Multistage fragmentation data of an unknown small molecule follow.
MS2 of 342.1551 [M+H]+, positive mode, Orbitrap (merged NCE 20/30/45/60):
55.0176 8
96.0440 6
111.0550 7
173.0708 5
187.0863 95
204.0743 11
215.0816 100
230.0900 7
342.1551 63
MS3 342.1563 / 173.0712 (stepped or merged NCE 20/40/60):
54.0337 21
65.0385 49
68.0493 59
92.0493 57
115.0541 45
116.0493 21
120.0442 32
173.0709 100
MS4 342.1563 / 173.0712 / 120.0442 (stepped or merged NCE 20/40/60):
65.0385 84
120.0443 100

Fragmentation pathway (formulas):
C17H20N5O3+, minus C7H11N3O2 gives C10H9N2O+, minus C3H3N gives C7H6NO+
{"formula": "C17H19N5O3", "smiles": "c1(CCCC(=O)NCCc2nc(C)no2)nc(=O)c2ccccc2[nH]1"}
